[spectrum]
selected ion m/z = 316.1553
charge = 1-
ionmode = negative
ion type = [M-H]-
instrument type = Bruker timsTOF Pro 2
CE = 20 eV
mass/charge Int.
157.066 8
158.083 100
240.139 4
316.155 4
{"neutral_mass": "317.1627", "candidate_formulas": "C18H23NO4 (-0.4 ppm), C11H20FN7O3 (+4.4 ppm), C12H25F2NO6 (-7.6 ppm); 27 CHNOPSFCl formulas within 10 ppm", "formula": "C18H23NO4", "groups": "carboxylic acid, amide, methoxy, benzene ring, pyrrolidine", "smiles": "c1cc2c(cc1CC(=O)N1CCCC1(COC)C(=O)O)CCC2", "name": "1-[2-(2,3-dihydro-1H-inden-5-yl)acetyl]-2-(methoxymethyl)pyrrolidine-2-carboxylic acid"}
